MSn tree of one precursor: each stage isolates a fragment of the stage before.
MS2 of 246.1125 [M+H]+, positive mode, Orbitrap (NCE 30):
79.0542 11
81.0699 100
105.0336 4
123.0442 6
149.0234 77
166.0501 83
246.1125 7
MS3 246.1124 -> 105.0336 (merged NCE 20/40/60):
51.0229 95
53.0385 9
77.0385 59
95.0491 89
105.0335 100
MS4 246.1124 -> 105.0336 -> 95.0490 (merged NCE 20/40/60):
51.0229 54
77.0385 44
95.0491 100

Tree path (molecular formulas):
C14H16NO3+ -(C7H11NO2)-> C7H5O+
Formula: C14H15NO3
Smiles: O=C(O)c1cccc(C(=O)NC2CC=CCC2)c1
Name: 3-[(cyclohex-3-en-1-yl)carbamoyl]benzoic acid
